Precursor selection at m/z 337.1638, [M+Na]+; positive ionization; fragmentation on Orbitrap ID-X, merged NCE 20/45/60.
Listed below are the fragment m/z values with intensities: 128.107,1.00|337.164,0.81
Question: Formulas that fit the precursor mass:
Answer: C17H22N4O2 (+1.0 ppm), C11H28Cl2N6 (-2.1 ppm), C14H26ClF3N2 (+2.9 ppm); 14 CHNOPSFCl formulas within 5 ppm
Question: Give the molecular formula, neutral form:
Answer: C17H22N4O2
Question: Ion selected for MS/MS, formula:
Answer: C17H22N4NaO2+
Question: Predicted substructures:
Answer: amide, piperidine, furan
Question: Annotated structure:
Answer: O=C(c1ccc(Cn2ccnn2)o1)N1CCC2(CCCC2)CC1
